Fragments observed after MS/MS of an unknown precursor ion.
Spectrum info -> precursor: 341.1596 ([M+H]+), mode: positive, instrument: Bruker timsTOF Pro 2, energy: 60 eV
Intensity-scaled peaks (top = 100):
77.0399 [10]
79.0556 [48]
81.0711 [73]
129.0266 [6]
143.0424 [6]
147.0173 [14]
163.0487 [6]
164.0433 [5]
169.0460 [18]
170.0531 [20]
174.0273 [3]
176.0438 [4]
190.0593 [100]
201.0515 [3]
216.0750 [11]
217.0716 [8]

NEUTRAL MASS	340.1511
PRECURSOR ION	C16H20F3N4O+
FRAGMENTS	190.0593 C7H7F3N3+, 147.0173 C5H2F3N2+, 81.0711 C6H9+
FORMULA	C16H19F3N4O
RDBE	8
GROUPS	amide; aniline nitrogen; piperazine; pyrimidine; trifluoromethyl
SMILES	C1CC=CCC1C(=O)N1CCN(c2nccc(C(F)(F)F)n2)CC1
